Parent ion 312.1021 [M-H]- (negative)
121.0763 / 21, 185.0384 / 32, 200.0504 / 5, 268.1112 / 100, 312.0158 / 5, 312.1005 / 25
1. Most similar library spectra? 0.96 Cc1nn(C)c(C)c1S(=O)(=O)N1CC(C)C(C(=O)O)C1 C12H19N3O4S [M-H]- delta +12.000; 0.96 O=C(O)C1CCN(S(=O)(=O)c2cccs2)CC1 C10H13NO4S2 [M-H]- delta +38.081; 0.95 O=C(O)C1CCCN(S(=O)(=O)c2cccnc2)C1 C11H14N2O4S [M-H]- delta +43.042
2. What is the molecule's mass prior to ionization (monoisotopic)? 313.1096
3. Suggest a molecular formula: C13H19N3O4S
4. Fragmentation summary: 268.1112 C12H18N3O2S-; 185.0384 C7H9N2O2S-; 121.0763 C7H9N2-
5. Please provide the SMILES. OC(=O)C1CN(S(=O)(=O)c2ccc(N(C)C)nc2)CC1C
6. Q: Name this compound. rac-(3R,4R)-1-{[6-(dimethylamino)pyridin-3-yl]sulfonyl}-4-methylpyrrolidine-3-carboxylic acid
7. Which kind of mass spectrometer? Bruker timsTOF Pro 2
8. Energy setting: stepped 20/40/60 eV
9. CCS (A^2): 186.3
